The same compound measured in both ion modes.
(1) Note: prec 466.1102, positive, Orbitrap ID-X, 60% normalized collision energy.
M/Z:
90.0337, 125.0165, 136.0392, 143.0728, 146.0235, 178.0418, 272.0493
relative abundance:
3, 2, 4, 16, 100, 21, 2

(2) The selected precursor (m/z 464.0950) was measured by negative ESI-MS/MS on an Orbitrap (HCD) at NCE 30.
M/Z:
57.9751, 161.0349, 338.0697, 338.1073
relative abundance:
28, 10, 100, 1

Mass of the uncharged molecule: 465.1029 from 466.1102 as [M+H]+; 465.1023 from 464.0950 as [M-H]-.
{"formula": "C23H20ClN5O2S", "fragments": "from the [M-H]- precursor, 338.0697 C18H13ClN3O2-, 161.0349 C8H5N2O2-", "smiles": "c1cc2[nH]cc(CCNC(=O)c3cccc(NC(=O)c4nnc(C5CC5)s4)c3)c2cc1Cl", "name": "N-(3-{[2-(5-CHLORO-1H-INDOL-3-YL)ETHYL]CARBAMOYL}PHENYL)-5-CYCLOPROPYL-1,3,4-THIADIAZOLE-2-CARBOXAMIDE"}
